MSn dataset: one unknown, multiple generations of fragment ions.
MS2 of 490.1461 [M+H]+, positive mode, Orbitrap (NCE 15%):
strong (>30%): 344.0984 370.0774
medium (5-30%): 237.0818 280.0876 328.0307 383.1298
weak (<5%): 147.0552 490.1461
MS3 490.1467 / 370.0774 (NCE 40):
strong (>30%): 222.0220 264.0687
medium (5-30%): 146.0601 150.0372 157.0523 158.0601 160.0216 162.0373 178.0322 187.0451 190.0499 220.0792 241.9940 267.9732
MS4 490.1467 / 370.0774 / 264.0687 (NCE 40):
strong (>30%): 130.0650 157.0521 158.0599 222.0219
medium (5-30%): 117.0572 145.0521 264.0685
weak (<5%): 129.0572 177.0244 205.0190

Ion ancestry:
C23H28N3O5S2+, minus C7H8N2 gives C16H20NO5S2+, minus C3H6O2S gives C13H14NO3S+
Formula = C23H27N3O5S2
Smiles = S(=O)(=O)(CCC)c1c(S(=O)(=O)CCC)c2c(C)cccn2c1C(=O)NN=Cc1ccccc1
